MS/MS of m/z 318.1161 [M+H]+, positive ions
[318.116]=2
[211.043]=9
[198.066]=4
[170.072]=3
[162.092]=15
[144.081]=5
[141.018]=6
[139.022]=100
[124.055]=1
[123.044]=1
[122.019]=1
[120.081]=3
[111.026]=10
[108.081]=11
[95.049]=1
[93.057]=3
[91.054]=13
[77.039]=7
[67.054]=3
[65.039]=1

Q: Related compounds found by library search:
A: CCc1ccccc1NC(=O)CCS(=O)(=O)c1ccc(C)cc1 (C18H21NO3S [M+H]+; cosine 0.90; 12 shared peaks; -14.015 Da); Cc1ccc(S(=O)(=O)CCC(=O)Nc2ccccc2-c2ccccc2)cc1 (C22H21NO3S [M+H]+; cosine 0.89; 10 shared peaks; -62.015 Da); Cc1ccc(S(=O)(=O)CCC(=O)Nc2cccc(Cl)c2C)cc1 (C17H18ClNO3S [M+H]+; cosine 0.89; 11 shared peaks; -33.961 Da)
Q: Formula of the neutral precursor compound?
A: C17H19NO3S
Q: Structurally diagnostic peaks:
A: 77.039 = phenyl
Q: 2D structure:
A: Cc1ccc(S(=O)(=O)CCC(=O)Nc2ccccc2C)cc1
Q: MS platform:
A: Bruker timsTOF Pro 2
Q: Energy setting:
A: 20/40/60 eV combined
Q: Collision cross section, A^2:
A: 175.6
